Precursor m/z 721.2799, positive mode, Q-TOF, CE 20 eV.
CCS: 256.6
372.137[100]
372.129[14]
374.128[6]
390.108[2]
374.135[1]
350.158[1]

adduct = [2M+Na]+
formula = C17H23N3O3S
